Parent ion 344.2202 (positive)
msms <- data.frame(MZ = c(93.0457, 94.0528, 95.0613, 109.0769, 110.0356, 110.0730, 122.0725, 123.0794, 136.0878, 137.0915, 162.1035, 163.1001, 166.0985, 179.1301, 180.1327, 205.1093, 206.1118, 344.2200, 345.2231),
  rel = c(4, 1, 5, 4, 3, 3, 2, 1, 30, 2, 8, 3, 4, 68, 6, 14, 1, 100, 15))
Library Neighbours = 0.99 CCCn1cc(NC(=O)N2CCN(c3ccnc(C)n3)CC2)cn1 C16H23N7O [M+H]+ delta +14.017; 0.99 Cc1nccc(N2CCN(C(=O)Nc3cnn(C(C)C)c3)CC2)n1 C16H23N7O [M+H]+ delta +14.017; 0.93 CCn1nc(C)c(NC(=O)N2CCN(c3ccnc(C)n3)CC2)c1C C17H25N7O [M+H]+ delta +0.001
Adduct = [M+H]+
Formula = C17H25N7O
Fragments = 205.1093 C10H13N4O+, 179.1301 C9H15N4+, 136.0878 C7H10N3+
Smiles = Cc1nccc(N2CCN(C(=O)Nc3cnn(CC(C)C)c3)CC2)n1
Name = N-[1-(2-methylpropyl)-1H-pyrazol-4-yl]-4-(2-methylpyrimidin-4-yl)piperazine-1-carboxamide
Instrument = Bruker timsTOF Pro 2
Collision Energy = stepped 20/40/60 eV
Ccs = 184.2
